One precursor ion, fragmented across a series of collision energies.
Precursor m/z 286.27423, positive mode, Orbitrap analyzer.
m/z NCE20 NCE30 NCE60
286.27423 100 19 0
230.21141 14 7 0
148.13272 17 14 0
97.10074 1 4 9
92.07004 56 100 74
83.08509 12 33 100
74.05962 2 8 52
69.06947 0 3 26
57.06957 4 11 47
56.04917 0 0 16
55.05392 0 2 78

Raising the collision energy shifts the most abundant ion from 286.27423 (C17H36NO2+) to 83.08509 (C6H11+).
ADDUCT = [M+H]+
FORMULA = C17H35NO2
SMILES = CC1CCC(C(C)C)C(OCC(O)CNC(C)(C)C)C1
